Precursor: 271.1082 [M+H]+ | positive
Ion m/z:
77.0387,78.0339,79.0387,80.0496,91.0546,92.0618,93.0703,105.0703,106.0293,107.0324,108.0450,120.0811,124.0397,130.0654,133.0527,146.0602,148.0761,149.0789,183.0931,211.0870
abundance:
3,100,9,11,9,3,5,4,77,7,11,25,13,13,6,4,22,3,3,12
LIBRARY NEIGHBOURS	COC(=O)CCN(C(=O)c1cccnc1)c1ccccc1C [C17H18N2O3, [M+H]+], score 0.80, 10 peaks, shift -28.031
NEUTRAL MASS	270.1004
FORMULA	C15H14N2O3
FRAGMENTS	120.0811 C8H10N+, 106.0293 C6H4NO+, 78.0339 C5H4N+
SMILES	Cc1ccc(N(C)C(=O)c2cccnc2)c(C(=O)O)c1
INSTRUMENT	Bruker timsTOF Pro 2
COLLISION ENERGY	40 eV
CCS	162.0
